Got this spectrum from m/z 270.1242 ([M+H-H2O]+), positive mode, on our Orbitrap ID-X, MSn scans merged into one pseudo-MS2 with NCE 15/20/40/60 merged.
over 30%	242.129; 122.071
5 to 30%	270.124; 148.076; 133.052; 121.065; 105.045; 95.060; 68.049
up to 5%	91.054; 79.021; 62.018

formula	C15H17N3O3
smiles	COc1cccc(C(O)C(=O)N2CCc3cn[nH]c3C2)c1
